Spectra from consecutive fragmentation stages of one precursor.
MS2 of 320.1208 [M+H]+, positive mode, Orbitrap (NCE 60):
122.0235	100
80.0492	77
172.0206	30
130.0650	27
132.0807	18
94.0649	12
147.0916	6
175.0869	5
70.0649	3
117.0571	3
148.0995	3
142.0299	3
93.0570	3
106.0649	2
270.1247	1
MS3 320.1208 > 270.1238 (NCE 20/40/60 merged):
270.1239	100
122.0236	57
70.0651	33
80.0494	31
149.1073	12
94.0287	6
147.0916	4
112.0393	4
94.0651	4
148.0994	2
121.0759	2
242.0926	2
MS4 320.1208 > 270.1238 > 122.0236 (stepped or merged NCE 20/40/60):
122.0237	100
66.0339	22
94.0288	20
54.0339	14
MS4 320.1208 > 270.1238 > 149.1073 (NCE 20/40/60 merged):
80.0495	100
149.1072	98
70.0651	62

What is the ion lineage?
C16H16F2N3O2+ -(CF2)-> C15H16N3O2+ -(C9H12N2)-> C6H4NO2+
C16H16F2N3O2+ -(CF2)-> C15H16N3O2+ -(C6H3NO2)-> C9H13N2+
Q: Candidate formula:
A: C16H15F2N3O2
Q: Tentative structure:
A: O=C(c1ccc(OC(F)F)nc1)N1CCCC1c1ccncc1
